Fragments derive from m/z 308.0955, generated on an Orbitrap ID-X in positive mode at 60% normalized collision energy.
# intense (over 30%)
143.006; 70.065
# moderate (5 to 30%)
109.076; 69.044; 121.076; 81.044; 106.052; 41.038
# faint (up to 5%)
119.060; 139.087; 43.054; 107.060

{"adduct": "[M+H]+", "fragments": "143.006 C7H5ClF+; 109.076 C6H9N2+; 70.065 C4H8N+", "formula": "C15H15ClFN3O", "smiles": "O=C(Cc1c(F)cccc1Cl)N1CC(Cn2ccnc2)C1"}
